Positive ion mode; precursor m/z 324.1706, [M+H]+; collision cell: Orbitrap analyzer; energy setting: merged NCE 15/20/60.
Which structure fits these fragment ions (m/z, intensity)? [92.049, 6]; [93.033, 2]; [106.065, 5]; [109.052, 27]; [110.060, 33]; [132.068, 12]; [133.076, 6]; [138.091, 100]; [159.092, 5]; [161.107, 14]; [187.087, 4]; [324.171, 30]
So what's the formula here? C19H21N3O2
SMILES: c1ccc(NC(=O)Nc2cn(CC)c3ccccc23)c(OCC)c1
